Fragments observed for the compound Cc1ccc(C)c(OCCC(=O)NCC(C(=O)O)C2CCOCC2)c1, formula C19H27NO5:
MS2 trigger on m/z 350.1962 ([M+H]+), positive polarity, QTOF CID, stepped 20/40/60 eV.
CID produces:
# Product m/z	abundance (%)
95.049	100
105.070	50
135.081	54
139.076	68
151.076	24
157.087	21
177.092	51
332.186	71
